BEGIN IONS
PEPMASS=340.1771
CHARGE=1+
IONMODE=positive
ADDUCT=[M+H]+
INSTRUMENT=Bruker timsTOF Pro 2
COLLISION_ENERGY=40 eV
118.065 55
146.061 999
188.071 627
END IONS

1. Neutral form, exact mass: 339.1695
2. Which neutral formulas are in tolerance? C18H21N5O2 (+0.9 ppm), C15H30FNO2S2 (-1.1 ppm), C14H27ClFN3O3 (-7.9 ppm); 33 CHNOPSFCl formulas within 10 ppm
3. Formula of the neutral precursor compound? C18H21N5O2
4. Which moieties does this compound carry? amide, benzene ring, piperidine
5. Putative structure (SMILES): c1ncn(C2CCCN(C(=O)c3ccc4c(c3)CCN4C(C)=O)C2)n1
